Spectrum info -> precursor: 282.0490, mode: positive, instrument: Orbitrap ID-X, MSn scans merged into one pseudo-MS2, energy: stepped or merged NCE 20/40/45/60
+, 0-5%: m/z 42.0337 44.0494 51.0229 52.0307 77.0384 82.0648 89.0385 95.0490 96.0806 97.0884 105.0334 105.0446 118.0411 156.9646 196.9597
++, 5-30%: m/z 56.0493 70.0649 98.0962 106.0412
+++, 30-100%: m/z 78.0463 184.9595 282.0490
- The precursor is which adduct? [M+H]+
- Fragment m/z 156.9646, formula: C6H6Br+
- Top-ranked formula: C13H16BrNO
- How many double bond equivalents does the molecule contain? 6
- Resolved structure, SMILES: Brc1ccc2c(c1)CCC1(CCNCC1)O2
